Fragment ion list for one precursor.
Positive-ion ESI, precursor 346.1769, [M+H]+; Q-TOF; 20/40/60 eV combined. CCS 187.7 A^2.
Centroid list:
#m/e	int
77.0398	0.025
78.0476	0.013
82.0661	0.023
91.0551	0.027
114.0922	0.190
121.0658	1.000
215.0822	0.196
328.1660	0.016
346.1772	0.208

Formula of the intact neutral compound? C18H23N3O4. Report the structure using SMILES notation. O=C(c1cnn(Cc2ccc(OC)cc2)c1)N1CC(OC)CC1CO.
